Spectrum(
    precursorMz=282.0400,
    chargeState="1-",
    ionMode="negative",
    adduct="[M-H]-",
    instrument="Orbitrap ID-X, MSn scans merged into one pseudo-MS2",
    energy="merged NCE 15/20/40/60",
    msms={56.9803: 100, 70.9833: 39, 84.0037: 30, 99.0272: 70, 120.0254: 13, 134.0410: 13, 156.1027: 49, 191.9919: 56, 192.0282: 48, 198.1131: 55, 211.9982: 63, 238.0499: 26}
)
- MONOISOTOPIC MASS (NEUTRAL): 283.0479
- What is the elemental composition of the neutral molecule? C13H11F2NO2S
- Assigned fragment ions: 238.0499 C12H10F2NS-
- Detected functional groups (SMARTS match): carboxylic acid, benzene ring, thiazole, aryl fluoride
- Give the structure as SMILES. C(=O)(O)C(C)(C)c1csc(-c2cc(F)ccc2F)n1
